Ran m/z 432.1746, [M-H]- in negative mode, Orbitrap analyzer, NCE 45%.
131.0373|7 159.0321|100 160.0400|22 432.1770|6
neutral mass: 433.1824
formula: C25H27N3O2S
fragments: 160.0400 C9H6NO2-, 159.0321 C9H5NO2-, 131.0373 C8H5NO-
rdbe: 14
class: Organoheterocyclic compounds > Diazinanes > Piperazines
groups: tertiary amine, aniline nitrogen, benzene ring, pyridine, piperazine, thiophene
name: Brexpiprazole
smiles: c12cccc(N3CCN(CCCCOc4ccc5ccc(=O)[nH]c5c4)CC3)c1ccs2
